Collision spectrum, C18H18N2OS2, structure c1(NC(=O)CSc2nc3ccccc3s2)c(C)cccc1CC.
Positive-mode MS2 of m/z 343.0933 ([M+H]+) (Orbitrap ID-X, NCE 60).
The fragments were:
strong (>30%): 136.0215 [C7H6NS+] 179.9935 [C8H6NS2+]
medium (5-30%): 44.9793 [CHS+] 207.9887 [C9H6NOS2+]
weak (<5%): 104.0493 [C7H6N+] 120.0806 [C8H10N+] 148.0214 [C8H6NS+]
